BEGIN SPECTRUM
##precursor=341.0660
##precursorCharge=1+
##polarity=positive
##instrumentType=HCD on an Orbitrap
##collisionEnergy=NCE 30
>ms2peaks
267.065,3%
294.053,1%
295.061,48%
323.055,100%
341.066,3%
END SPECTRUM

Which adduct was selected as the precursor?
[M+H]+
What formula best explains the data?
C18H12O7
What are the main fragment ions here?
323.055 C18H11O6+, 295.061 C17H11O5+, 267.065 C16H11O4+
Parent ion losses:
H2O (water) to 323.055
Is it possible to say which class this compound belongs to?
1-benzopyrans
What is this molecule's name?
Austocystin I
Best-matching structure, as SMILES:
Oc1cccc2oc3cc4c(c(OC)c3c(=O)c12)C1(O)C=COC1O4
